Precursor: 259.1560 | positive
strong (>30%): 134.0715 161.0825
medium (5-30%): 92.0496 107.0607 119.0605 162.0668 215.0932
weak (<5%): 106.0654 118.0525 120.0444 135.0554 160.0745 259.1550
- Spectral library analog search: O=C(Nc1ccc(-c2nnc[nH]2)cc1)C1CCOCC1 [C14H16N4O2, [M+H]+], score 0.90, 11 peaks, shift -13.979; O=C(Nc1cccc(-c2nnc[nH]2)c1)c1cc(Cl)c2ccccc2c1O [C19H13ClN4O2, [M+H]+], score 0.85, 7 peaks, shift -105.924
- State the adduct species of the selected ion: [M+H]+
- Exact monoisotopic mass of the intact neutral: 258.1481
- From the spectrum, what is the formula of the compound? C14H18N4O
- Main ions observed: 215.0932 C11H11N4O+; 161.0825 C8H9N4+; 160.0745 C10H10NO+; 92.0496 C6H6N+
- What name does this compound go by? 2-ethyl-N-[4-(4H-1,2,4-triazol-3-yl)phenyl]butanamide
- Suggested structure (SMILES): CCC(CC)C(=O)Nc1ccc(-c2nnc[nH]2)cc1
- Instrument: Bruker timsTOF Pro 2
- Collision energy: 40 eV
- CCS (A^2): 170.6
